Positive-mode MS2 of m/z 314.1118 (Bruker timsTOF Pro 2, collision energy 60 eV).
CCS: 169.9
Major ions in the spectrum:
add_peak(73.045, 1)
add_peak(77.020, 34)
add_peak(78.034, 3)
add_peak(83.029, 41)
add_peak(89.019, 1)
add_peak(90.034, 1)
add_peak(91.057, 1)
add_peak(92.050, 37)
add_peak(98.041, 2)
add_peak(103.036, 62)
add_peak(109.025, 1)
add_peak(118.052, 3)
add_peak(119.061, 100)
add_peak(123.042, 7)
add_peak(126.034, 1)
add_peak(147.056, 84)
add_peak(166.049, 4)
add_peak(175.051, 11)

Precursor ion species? [M+H]+
Chemical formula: C14H14F3N3O2
Substructures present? amide; benzene ring; pyrrolidine; imidazole; trifluoromethyl
Elucidated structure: Cn1c(=O)[nH]c2ccc(C(=O)N3CCC(C(F)(F)F)C3)cc21
Identity: 1-methyl-6-[3-(trifluoromethyl)pyrrolidine-1-carbonyl]-2,3-dihydro-1H-1,3-benzodiazol-2-one
